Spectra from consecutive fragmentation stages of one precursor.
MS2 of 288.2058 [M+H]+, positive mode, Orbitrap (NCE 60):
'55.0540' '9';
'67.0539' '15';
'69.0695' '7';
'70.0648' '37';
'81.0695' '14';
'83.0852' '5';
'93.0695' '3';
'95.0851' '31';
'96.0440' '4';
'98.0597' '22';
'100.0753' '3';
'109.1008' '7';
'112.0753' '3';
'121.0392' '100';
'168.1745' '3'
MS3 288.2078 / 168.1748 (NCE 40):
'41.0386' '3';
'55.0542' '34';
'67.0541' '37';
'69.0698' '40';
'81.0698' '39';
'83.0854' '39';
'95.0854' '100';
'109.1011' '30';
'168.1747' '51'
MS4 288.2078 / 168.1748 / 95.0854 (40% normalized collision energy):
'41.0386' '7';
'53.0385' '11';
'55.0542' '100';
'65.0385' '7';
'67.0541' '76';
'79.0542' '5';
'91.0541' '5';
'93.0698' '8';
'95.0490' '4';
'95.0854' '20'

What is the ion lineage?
C17H26N3O+, minus C6H4N2O gives C11H22N+, minus C4H11N gives C7H11+
Predicted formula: C17H25N3O. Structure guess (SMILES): O=C(Nc1ccncc1)N1CCCC1CC1CCCCC1.
